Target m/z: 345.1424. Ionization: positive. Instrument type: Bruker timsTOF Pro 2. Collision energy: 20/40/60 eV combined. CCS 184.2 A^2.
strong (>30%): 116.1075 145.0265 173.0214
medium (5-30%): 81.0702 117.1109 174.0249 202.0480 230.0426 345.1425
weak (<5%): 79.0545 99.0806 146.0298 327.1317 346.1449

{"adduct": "[M+H]+", "neutral_mass": "344.1348", "precursor_ion": "C16H20F3N2O3+", "fragments": "230.0426 C10H7F3NO2+; 173.0214 C8H4F3O+; 145.0265 C7H4F3+; 116.1075 C6H14NO+; 81.0702 C6H9+", "formula": "C16H19F3N2O3", "rdbe": "7", "groups": "amide; benzene ring; trifluoromethyl", "smiles": "O=C(CNC(=O)c1ccc(C(F)(F)F)cc1)NCCC1CCCO1"}
